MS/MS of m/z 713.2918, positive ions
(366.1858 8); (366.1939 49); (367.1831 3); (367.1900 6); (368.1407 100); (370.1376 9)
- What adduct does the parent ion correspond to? [2M+Na]+
- What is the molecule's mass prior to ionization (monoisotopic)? 345.1511
- Candidate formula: C18H23N3O2S
- Precursor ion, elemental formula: C36H46N6NaO4S2+
- Instrument: Bruker timsTOF Pro 2
- Energy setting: 20 eV
- Collision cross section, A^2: 278.6
